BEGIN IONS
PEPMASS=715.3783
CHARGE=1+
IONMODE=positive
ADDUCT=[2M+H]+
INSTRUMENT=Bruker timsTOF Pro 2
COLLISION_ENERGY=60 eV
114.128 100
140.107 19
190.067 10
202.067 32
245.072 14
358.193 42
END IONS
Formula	C20H24FN3O2
Fragments	358.193 C20H25FN3O2+; 245.072 C13H10FN2O2+; 202.067 C12H9FNO+; 140.107 C8H14NO+; 114.128 C7H16N+
Rdbe	10
Smiles	CC1CCCN(C(=O)NCc2ccc(Oc3cccnc3)c(F)c2)CC1
